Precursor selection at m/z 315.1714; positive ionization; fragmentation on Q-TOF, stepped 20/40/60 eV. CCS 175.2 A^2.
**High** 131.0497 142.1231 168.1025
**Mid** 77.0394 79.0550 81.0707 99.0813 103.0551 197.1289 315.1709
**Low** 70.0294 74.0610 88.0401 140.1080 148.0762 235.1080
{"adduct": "[M+H]+", "formula": "C18H22N2O3", "precursor_ion": "C18H23N2O3+", "fragments": "197.1289 C10H17N2O2+; 168.1025 C9H14NO2+; 142.1231 C8H16NO+; 131.0497 C9H7O+; 103.0551 C8H7+; 81.0707 C6H9+; 79.0550 C6H7+; 77.0394 C6H5+", "smiles": "O=C(NCc1coc2ccccc12)N1CCOC2(CCCC2)C1"}
